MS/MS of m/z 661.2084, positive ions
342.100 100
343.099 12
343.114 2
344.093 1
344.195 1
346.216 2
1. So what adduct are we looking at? [2M+Na]+
2. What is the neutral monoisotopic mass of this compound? 319.1103
3. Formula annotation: C14H17N5O2S
4. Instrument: Bruker timsTOF Pro 2
5. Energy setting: 20 eV
6. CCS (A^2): 251.4
